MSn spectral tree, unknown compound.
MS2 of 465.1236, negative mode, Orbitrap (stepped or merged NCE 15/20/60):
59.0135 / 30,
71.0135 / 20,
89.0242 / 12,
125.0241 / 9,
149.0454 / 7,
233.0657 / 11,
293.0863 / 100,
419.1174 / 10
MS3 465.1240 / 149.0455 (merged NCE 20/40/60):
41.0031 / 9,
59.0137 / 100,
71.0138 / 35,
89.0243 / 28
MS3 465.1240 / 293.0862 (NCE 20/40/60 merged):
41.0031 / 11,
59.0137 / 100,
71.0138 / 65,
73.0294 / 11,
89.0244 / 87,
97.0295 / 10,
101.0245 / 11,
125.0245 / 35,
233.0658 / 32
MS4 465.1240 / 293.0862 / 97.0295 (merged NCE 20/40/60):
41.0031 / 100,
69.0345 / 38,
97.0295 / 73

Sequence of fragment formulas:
C18H25O14-, minus C13H16O9 gives C5H9O5-
C18H25O14-, minus C7H8O5 gives C11H17O9-, minus C6H12O7 gives C5H5O2-
{"adduct": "[M+HCOO]-", "formula": "C17H24O12", "class": "Carbohydrates and carbohydrate conjugates", "smiles": "Cc1occc(=O)c1OC1OC(COC2OCC(O)(CO)C2O)C(O)C(O)C1O"}
